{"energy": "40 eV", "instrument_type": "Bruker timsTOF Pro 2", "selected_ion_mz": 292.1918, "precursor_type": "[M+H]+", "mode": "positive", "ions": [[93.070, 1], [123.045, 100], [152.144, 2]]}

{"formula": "C17H25NO3", "smiles": "Cc1coc(C)c1C(=O)N1CCCC1C1CCCCC1O"}
